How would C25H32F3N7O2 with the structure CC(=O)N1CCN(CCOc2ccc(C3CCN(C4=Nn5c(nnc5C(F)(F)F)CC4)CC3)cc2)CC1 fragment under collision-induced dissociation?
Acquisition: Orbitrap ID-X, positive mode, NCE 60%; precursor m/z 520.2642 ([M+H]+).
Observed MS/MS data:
113.107  100 C6H13N2+, 112.076  45 C6H10NO+, 155.118  41 C8H15N2O+, 70.065  18 C4H8N+, 141.102  16 C7H13N2O+, 99.091  15 C5H11N2+, 56.049  15 C3H6N+, 84.081  12 C5H10N+, 84.068  7 C4H8N2+, 58.065  6 C3H8N+, 86.060  6 C4H8NO+, 97.076  5 C5H9N2+
